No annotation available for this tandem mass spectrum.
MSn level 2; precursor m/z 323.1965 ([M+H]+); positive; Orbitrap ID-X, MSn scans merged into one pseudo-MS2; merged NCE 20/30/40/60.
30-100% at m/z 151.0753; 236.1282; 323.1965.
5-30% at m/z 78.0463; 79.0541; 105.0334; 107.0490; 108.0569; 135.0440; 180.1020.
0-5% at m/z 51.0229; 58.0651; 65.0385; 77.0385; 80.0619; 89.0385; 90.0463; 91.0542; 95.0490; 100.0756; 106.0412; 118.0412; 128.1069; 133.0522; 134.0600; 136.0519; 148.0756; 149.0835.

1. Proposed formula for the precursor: C17H27N2O4+
2. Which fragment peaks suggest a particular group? 107.0490 = hydroxybenzyl, 91.0542 = benzyl/tropylium, 77.0385 = phenyl
3. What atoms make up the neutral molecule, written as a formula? C17H26N2O4
4. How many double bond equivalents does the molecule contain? 6
5. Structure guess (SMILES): COc1ccc(CC(=O)NCCCN2CCOCC2)cc1OC
6. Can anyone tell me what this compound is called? 2-(3,4-dimethoxyphenyl)-N-[3-(4-morpholinyl)propyl]acetamide
